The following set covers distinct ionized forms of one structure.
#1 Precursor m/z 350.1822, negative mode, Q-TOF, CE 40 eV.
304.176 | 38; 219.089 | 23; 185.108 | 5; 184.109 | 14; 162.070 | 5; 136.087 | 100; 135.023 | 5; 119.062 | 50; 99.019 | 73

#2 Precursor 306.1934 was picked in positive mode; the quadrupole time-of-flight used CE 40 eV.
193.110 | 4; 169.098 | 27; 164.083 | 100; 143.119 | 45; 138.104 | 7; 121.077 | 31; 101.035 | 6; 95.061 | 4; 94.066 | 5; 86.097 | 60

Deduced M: 305.1840 from 350.1822 as [M+HCOO]-, 305.1861 from 306.1934 as [M+H]+.
Q: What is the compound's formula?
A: C15H23N5O2
Q: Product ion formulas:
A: from the [M+H]+ precursor, 169.098 C8H13N2O2+, 164.083 C8H10N3O+, 143.119 C7H15N2O+, 121.077 C7H9N2+, 86.097 C5H12N+
Q: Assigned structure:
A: O=C(NCC(=O)N1CCCCC1)NC1CCc2[nH]cnc2C1
Q: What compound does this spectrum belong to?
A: 1-[2-oxo-2-(piperidin-1-yl)ethyl]-3-(4,5,6,7-tetrahydro-1H-1,3-benzodiazol-5-yl)urea
